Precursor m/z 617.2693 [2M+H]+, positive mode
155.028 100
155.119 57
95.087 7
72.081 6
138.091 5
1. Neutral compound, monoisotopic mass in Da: 308.1307
2. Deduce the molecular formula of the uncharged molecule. C14H20N4O2S
3. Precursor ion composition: C28H41N8O4S2+
4. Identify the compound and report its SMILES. Cc1nc(NC(=O)NCC2CC(=O)N(C3CC3)C2)sc1C
5. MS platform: Bruker timsTOF Pro 2
6. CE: 60 eV
7. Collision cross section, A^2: 235.8
